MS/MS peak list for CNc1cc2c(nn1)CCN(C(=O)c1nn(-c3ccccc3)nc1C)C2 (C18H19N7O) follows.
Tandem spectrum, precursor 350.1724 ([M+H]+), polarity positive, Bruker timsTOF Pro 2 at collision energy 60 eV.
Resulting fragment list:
S, >30%: 117.0454 [C7H5N2+], 149.0832 [C7H9N4+], 163.0984 [C8H11N4+], 186.0668 [C10H8N3O+] | M, 5-30%: 77.0397 [C6H5+], 103.0550, 148.0872 [C8H10N3+], 162.0909
CCS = 192.6
